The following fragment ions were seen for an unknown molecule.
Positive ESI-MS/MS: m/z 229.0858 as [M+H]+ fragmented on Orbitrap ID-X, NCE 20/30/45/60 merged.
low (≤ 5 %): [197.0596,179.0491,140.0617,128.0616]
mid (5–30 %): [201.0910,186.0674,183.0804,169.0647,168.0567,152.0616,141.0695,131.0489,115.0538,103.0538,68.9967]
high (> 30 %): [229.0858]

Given [M+H]+, one obtains M = 229.0858 - 1.0073 = 228.0785 Da.
Entry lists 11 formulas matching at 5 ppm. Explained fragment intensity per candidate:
C14H12O3 -0.5 ppm, 98%
C5H14FN4O3P -1.0 ppm, 93%
C8H13N4O2P +4.0 ppm, 77%
Formula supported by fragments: C14H12O3, -0.5 ppm, RDBE 9.
With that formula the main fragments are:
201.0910 C13H13O2+, loss of carbon monoxide (CO)
186.0674 C12H10O2+, loss of C2H3O
183.0804 C13H11O+, loss of CH2O2
169.0647 C12H9O+, loss of C2H4O2
168.0567 C12H8O+, loss of C2H5O2
152.0616 C12H8+, loss of C2H5O3
103.0538 C8H7+, loss of C6H6O3
Which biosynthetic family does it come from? Shikimates and Phenylpropanoids; Styrylpyrones; Kavalactones and derivatives
Taxonomic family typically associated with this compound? Piperaceae
It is Desmethoxyyangonin, C14H12O3; SMILES string COc1cc(C=Cc2ccccc2)oc(=O)c1.
Because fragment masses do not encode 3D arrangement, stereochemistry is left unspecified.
